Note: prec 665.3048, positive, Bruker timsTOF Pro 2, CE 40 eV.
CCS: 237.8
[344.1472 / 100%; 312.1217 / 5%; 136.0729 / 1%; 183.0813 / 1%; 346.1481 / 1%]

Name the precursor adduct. [2M+Na]+
Neutral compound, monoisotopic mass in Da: 321.1576
Formula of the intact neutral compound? C17H23NO5
Proposed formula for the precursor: C34H46N2NaO10+
What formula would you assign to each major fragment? 344.1472 C17H23NNaO5+, 312.1217 C16H19NNaO4+
Title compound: 2-(methoxymethyl)-1-[3-(2-methoxyphenyl)propanoyl]pyrrolidine-2-carboxylic acid
What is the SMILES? COCC1(C(=O)O)CCCN1C(=O)CCc1ccccc1OC
